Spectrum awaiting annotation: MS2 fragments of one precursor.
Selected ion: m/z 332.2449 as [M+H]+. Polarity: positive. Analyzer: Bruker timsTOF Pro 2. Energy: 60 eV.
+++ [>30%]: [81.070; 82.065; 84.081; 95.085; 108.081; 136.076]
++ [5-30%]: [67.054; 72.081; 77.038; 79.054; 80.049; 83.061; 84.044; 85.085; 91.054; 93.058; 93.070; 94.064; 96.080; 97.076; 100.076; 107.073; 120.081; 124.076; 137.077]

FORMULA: C18H29N5O
SMILES: Cc1c(C(=O)NCCC2CC3CCC2C3)nnn1C1CCNCC1
